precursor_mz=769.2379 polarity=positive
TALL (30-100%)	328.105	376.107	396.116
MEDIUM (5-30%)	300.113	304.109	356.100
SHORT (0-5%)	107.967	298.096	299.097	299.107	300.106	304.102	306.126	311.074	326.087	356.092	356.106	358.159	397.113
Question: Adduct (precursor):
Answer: [2M+Na]+
Question: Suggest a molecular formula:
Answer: C19H17F2N3O3
Question: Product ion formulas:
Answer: 376.107 C19H16FN3NaO3+
Question: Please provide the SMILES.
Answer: c1(C)[nH]c(-c2ccccc2)nc1C(=O)Nc1ccc(OC)c(OC(F)F)c1
Question: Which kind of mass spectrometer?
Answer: Bruker timsTOF Pro 2
Question: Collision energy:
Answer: 60 eV
Question: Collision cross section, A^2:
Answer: 274.5
